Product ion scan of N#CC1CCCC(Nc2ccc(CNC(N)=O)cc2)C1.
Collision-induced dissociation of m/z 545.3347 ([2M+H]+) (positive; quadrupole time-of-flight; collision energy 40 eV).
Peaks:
data = [(106.0656, 28, "C7H8N+"), (166.0984, 15, "C8H12N3O+"), (201.1395, 47, "C13H17N2+"), (213.1397, 88, "C14H17N2+"), (273.1721, 100, "C15H21N4O+")]
CCS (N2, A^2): 228.0
